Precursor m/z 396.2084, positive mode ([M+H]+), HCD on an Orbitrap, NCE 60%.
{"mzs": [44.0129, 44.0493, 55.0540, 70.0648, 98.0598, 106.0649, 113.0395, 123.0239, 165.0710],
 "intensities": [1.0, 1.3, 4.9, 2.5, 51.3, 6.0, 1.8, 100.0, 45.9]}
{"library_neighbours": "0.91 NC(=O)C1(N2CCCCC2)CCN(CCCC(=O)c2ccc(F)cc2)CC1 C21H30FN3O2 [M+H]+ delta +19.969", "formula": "C23H26FN3O2", "fragments": "165.0710 C10H10FO+; 123.0239 C7H4FO+; 98.0598 C5H8NO+", "name": "spiperone", "smiles": "O=C(CCCN1CCC2(CC1)C(=O)NCN2c1ccccc1)c1ccc(F)cc1"}
